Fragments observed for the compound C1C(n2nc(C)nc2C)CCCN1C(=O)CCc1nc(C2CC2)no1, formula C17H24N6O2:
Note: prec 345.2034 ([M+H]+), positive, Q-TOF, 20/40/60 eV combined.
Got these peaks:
345.205: 100 "C17H25N6O2+", 84.082: 51 "C5H10N+", 165.066: 30 "C8H9N2O2+", 248.140: 26 "C13H18N3O2+", 98.072: 14 "C4H8N3+",
138.092: 11 "C8H12NO+", 137.071: 9 "C7H9N2O+", 83.061: 8 "C4H7N2+", 84.045: 5 "C4H6NO+", 166.077: 4,
109.077: 2 "C6H9N2+", 109.041: 2 "C5H5N2O+"
CCS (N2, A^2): 176.0
